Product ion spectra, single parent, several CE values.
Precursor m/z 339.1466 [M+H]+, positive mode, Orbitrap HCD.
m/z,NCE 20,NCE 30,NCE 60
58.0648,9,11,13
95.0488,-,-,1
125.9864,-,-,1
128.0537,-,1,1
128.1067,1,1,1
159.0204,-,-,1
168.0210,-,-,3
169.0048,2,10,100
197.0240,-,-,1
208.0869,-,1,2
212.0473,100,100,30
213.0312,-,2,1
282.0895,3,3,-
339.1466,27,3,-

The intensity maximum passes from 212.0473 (C10H11ClNO2+) at low energy to 169.0048 (C8H6ClO2+) at high energy.
Fragments	212.0473 C10H11ClNO2+; 169.0048 C8H6ClO2+; 58.0648 C3H8N+
Formula	C17H23ClN2O3
Name	4-(3-chloro-4-methoxybenzoyl)-8-ethyl-1-oxa-4,8-diazaspiro[4.5]decane
Smiles	CCN1CCC2(CC1)OCCN2C(=O)c1ccc(OC)c(Cl)c1
